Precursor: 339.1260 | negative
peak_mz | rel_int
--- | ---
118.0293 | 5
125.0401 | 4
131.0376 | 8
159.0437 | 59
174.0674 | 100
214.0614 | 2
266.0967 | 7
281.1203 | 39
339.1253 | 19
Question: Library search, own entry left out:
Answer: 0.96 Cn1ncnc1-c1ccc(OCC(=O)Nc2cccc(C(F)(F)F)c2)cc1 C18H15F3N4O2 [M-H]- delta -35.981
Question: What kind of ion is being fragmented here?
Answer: [M-H]-
Question: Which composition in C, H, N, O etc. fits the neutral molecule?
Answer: C18H17FN4O2
Question: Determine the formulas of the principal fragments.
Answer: 281.1203 C16H14FN4-, 174.0674 C9H8N3O-, 118.0293 C7H4NO-
Question: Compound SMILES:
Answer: Cc1ccc(NC(=O)COc2ccc(-c3ncnn3C)cc2)cc1F
Question: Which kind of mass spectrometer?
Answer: Bruker timsTOF Pro 2
Question: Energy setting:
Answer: 20/40/60 eV combined
Question: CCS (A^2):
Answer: 197.0
